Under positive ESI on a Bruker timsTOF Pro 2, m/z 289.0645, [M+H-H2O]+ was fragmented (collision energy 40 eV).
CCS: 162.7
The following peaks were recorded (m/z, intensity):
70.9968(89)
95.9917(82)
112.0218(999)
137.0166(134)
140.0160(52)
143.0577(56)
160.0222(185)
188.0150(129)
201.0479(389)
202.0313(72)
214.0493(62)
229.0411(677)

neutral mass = 306.0674
precursor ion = C14H13N2O3S+
fragments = 229.0411 C12H9N2OS+; 201.0479 C11H9N2S+; 137.0166 C6H5N2S+; 112.0218 C5H6NS+; 95.9917 C4H2NS+
formula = C14H14N2O4S
groups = ester, amide, phenol, methoxy, benzene ring, thiazole
smiles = n1c(CC(=O)Nc2cccc(C(=O)OC)c2O)csc1C
